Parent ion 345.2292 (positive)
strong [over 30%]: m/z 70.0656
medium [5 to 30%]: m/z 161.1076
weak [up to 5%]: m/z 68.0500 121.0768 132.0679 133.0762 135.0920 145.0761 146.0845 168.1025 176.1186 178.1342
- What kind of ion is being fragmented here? [M+H]+
- Neutral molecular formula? C19H28N4O2
- Deduce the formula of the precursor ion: C19H29N4O2+
- Major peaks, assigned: 178.1342 C10H16N3+, 161.1076 C10H13N2+, 70.0656 C4H8N+
- Tentative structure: CCCC(=O)N1CCCC1C(=O)N1CCC(c2nccc(C)n2)CC1
- Compound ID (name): 1-{2-[4-(4-methylpyrimidin-2-yl)piperidine-1-carbonyl]pyrrolidin-1-yl}butan-1-one
- Instrument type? Bruker timsTOF Pro 2
- CE: 60 eV
- CCS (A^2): 181.0
